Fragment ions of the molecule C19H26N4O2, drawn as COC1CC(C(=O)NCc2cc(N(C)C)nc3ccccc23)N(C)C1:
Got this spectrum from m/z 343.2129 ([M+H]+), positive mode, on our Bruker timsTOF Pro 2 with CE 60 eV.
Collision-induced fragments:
**ABUNDANT, 30-100%** 200.118 173.107 82.066
**LESS ABUNDANT, 5-30%** 186.117 185.097 184.086 172.100 171.091 157.075 156.068 155.061 130.064
